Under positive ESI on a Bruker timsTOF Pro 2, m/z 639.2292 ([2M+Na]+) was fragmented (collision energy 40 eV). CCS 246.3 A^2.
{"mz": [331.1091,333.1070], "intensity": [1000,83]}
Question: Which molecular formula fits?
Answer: C15H20N2O3S
